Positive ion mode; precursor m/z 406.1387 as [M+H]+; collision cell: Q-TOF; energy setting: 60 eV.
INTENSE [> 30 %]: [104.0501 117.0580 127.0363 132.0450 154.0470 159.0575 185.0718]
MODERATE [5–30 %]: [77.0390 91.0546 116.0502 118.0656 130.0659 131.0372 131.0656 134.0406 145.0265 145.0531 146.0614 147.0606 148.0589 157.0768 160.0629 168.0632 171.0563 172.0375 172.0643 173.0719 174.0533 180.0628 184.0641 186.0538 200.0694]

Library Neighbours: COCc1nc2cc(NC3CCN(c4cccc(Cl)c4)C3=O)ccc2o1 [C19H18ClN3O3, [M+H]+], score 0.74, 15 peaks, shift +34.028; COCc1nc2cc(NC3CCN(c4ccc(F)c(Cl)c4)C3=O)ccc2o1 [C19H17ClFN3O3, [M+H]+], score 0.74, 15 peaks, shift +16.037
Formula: C20H18F3N3O3
Smiles: COCc1nc2cc(NC3CCN(c4ccccc4C(F)(F)F)C3=O)ccc2o1
